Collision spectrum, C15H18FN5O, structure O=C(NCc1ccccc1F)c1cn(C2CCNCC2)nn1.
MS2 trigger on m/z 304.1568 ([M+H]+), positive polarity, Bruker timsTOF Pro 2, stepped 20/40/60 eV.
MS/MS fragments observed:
[82.066,0.121][C5H8N+] [84.082,1.000][C5H10N+] [109.045,0.189][C7H6F+] [151.087,0.089] [193.077,0.053] [221.084,0.022][C10H10FN4O+] [247.125,0.020] [304.158,0.160][C15H19FN5O+]
